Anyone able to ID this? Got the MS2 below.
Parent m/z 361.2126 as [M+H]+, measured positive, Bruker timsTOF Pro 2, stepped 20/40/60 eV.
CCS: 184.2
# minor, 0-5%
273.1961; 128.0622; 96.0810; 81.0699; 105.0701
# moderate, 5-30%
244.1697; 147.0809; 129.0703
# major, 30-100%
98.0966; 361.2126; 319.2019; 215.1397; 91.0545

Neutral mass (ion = [M+H]+): 361.2126 - 1.0073 = 360.2053 Da.
Filtering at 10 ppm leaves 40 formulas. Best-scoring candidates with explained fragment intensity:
C13H28N8O2S -0.7 ppm, 82%
C20H28N2O4 +1.2 ppm, 100%
C14H29N6O3P +4.0 ppm, 95%
C13H25FN8O3 +5.4 ppm, 95%
C16H24N8O2 +8.6 ppm, 87%
Of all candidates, C20H28N2O4 explains the product ions best (+1.2 ppm, RDBE 8).
MS2 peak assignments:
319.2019 C18H27N2O3+, loss of ketene (C2H2O)
244.1697 C16H22NO+, loss of C4H7NO3
215.1397 C10H19N2O3+, loss of C10H10O
147.0809 C10H11O+, loss of C10H18N2O3
129.0703 C10H9+, loss of C10H20N2O4
98.0966 C6H12N+, loss of C14H17NO4
91.0545 C7H7+, loss of C13H22N2O4; benzyl/tropylium
Record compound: 2-{N-[1-(4-phenylbutanoyl)azepan-4-yl]acetamido}acetic acid [C20H28N2O4] CC(=O)N(CC(=O)O)C1CCCN(C(=O)CCCc2ccccc2)CC1
